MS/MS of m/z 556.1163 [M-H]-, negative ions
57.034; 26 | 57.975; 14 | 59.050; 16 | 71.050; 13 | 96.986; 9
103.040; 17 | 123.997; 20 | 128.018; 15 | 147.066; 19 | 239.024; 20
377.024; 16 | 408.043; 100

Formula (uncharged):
C21H27N5O9S2
Predicted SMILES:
COCC1=C(C(=O)OC(C)OC(=O)OC(C)C)N2C(=O)C(NC(=O)C(=NOC)c3csc(N)n3)C2SC1
What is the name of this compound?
cefpodoxime proxetil
Instrument:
Orbitrap ID-X, MSn scans merged into one pseudo-MS2
Which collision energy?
stepped or merged NCE 15/20/40/60
